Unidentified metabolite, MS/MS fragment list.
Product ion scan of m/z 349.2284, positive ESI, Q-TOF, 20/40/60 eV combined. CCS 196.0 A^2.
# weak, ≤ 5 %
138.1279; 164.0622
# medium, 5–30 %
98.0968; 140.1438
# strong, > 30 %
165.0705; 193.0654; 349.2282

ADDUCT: [M+H]+
FORMULA: C23H28N2O
SMILES: CCCCN1CCC(NC(=O)c2ccc3c(c2)Cc2ccccc2-3)CC1
